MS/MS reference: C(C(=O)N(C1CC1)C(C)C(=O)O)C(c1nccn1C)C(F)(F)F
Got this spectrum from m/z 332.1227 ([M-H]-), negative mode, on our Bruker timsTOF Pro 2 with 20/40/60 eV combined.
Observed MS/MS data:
73.0294|2.3
128.0719|100.0
248.1203|4.9
292.1100|2.8
312.1172|13.2
332.1228|16.5
Ion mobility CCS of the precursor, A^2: 167.7
